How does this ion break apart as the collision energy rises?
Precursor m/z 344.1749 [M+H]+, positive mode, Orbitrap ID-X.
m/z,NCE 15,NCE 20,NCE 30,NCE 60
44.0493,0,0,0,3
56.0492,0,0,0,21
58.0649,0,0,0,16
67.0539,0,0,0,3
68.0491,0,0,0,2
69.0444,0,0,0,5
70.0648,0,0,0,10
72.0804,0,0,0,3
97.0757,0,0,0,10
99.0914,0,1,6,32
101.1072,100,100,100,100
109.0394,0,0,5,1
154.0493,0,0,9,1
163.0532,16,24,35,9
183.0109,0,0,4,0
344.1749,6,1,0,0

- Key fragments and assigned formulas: 163.0532 C5H11N2O2S+; 101.1072 C5H13N2+; 99.0914 C5H11N2+; 97.0757 C5H9N2+; 58.0649 C3H8N+; 56.0492 C3H6N+
- Formula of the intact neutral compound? C14H25N5O3S
- What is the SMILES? CN1CCN(S(=O)(=O)NC2CC(Cn3cccn3)CC2O)CC1
